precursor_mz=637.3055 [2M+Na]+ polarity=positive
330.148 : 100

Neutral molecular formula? C17H22FNO3. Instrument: Bruker timsTOF Pro 2. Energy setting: 60 eV. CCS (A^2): 251.6.
